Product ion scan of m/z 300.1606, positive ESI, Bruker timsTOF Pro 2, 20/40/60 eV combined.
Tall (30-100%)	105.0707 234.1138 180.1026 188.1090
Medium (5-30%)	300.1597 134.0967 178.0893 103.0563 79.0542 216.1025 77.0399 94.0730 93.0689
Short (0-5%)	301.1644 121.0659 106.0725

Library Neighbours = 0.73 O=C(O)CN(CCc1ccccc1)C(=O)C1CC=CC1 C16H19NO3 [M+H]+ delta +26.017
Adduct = [M+H]+
Candidate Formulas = C15H22FNO4 (+0.1 ppm), C12H27Cl2N3O (+0.7 ppm), C8H22FN7O2S (-2.2 ppm), C18H21NO3 (+3.9 ppm), C13H19F2N5O (-8.2 ppm); 24 CHNOPSFCl formulas within 10 ppm
Formula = C18H21NO3
Fragments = 234.1138 C13H16NO3+, 180.1026 C10H14NO2+, 105.0707 C8H9+
Diagnostic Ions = 77.0399 = phenyl
Smiles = O=C(O)CN(CCc1ccccc1)C(=O)C1CC2C=CC1C2
